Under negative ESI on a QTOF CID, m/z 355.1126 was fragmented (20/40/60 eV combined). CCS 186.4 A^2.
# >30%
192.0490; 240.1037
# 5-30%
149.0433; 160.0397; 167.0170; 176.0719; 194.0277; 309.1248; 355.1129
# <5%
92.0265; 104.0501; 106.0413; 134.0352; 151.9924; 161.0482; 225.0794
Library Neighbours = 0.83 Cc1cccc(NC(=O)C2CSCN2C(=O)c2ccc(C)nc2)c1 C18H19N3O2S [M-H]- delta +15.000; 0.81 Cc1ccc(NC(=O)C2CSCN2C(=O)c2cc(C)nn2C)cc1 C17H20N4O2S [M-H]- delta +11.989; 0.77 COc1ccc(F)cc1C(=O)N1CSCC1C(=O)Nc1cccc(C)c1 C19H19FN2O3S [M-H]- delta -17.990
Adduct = [M-H]-
Formula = C19H20N2O3S
Precursor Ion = C19H19N2O3S-
Smiles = COc1ccc(C(=O)N2CSCC2C(=O)NCc2ccccc2)cc1
